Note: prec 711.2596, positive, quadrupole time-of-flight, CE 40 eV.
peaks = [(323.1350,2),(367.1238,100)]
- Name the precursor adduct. [2M+Na]+
- Give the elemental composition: C16H19F3N2O3
